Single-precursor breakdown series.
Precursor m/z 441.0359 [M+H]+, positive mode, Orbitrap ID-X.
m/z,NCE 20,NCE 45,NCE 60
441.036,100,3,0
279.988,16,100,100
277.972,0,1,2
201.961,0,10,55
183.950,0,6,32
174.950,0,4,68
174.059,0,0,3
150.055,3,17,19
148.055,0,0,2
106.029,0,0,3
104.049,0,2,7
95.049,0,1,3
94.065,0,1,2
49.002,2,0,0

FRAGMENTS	150.055 C8H8NO2+
FORMULA	C20H14BrFN4O2
SMILES	O1CCOc2ccc(Nc3c(-c4ccc(F)cc4)nc4cnc(Br)cn34)cc21
